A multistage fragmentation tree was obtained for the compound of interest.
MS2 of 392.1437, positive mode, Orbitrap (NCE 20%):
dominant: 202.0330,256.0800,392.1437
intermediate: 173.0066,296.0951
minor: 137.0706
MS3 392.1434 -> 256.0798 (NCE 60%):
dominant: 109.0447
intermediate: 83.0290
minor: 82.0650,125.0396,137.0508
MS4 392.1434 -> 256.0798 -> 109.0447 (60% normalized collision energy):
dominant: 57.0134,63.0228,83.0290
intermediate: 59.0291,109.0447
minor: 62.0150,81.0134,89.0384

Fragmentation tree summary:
C19H23FN3O3S+ -(C7H8N2O)-> C12H15FNO2S+ -(C5H9NO2S)-> C7H6F+
How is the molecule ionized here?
[M+H]+
Which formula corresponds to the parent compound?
C19H22FN3O3S
Deduced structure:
Cc1cc(F)ccc1S(=O)(=O)N1CCC(COc2ccc(C3CC3)nn2)C1
